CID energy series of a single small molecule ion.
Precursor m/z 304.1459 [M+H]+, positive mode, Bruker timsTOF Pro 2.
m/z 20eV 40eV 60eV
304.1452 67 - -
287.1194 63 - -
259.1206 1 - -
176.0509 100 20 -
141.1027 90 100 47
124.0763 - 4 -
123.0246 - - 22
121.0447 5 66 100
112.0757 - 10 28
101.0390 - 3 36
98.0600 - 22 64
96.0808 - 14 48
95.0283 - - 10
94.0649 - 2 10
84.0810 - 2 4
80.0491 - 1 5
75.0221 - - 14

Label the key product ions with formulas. 287.1194 C16H16FN2O2+, 176.0509 C10H7FNO+, 141.1027 C7H13N2O+, 112.0757 C6H10NO+, 98.0600 C5H8NO+, 96.0808 C6H10N+, 75.0221 C6H3+
Molecular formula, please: C16H18FN3O2
2D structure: NC(=O)C1CCN(Cc2ncc(-c3ccc(F)cc3)o2)CC1
